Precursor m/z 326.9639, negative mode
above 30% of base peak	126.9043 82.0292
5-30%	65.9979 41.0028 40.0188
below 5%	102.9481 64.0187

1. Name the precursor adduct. [M-H]-
2. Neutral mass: 327.9709
3. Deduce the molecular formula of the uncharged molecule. C11H9IN2O2
4. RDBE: 8
5. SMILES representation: Cc1oncc1C(=O)Nc1ccc(I)cc1
6. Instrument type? Orbitrap ID-X
7. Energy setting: NCE 60
